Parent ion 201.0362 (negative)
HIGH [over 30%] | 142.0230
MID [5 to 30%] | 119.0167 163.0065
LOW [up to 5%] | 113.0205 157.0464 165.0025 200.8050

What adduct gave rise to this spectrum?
[M-H]-
Assigned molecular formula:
C9H8F2O3
Detected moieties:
carboxylic acid, methoxy, benzene ring, aryl fluoride
Proposed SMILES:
COC(C(=O)O)c1cc(F)cc(F)c1
MS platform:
Orbitrap ID-X
Energy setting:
NCE 20
